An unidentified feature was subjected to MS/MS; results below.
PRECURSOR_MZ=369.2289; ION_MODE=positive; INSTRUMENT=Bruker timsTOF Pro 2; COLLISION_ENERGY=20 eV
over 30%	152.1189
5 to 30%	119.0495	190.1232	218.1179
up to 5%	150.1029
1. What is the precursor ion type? [M+H]+
2. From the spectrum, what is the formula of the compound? C21H28N4O2
3. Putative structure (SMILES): Cc1ccccc1C(=O)NC(C(=O)N1CCC(c2ccn[nH]2)CC1)C(C)C
